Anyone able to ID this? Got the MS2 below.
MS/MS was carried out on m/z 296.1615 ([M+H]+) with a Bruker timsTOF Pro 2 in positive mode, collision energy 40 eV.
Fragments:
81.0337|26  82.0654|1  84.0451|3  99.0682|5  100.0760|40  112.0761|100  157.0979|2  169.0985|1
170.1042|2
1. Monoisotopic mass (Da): 295.1532
2. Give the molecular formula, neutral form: C14H21N3O4
3. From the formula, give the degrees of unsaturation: 6
4. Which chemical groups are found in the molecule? amide, tertiary amine, morpholine, furan
5. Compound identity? (2R,3S)-4-({[(furan-2-yl)methyl](methyl)carbamoyl}methyl)-2-methylmorpholine-3-carboxamide
6. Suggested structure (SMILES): CC1OCCN(CC(=O)N(C)Cc2ccco2)C1C(N)=O
